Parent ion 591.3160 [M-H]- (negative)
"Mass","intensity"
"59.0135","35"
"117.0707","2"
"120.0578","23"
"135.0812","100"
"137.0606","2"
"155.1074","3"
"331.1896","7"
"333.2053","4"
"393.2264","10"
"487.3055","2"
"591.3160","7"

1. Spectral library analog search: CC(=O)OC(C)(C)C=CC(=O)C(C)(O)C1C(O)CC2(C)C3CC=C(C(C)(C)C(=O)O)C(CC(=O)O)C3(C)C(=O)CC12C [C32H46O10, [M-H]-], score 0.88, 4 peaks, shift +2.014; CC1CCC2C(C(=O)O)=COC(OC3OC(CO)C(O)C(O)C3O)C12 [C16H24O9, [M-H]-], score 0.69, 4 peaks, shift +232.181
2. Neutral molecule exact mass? 592.3247
3. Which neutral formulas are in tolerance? C37H44N4OS (-0.5 ppm), C32H48O10 (-2.5 ppm), C26H54Cl2N2O8 (-4.1 ppm); 181 CHNOPSFCl formulas within 5 ppm
4. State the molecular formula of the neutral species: C32H48O10
5. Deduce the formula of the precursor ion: C32H47O10-
6. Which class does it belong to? Triterpenoids
7. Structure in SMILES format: CC(=O)OC(C)(C)CCC(=O)C(C)(O)C1C(O)CC2(C)C3CC=C(C(C)(C)C(=O)O)C(CC(=O)O)C3(C)C(=O)CC12C
8. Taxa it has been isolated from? Trichosanthes cucumeroides
9. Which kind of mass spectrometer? Orbitrap ID-X
10. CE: stepped or merged NCE 20/30/60
